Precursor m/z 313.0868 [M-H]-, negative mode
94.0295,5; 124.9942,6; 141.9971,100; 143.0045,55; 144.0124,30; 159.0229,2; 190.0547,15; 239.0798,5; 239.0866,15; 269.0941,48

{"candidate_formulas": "C13H18N2O5S (+1.4 ppm), C15H15N4O2P (+2.6 ppm), C11H20FO7P (+3.2 ppm), C11H15FN6O2S (-6.5 ppm); 63 CHNOPSFCl formulas within 10 ppm", "formula": "C13H18N2O5S", "neutral_losses": "CO2 (carbon dioxide) to 269.0941", "rdbe": "6", "smiles": "Cn1cc(S(=O)(=O)N2CCC3(CCOC3)C2)cc1C(=O)O", "instrument": "Bruker timsTOF Pro 2", "collision_energy": "40 eV", "ccs": "181.9"}
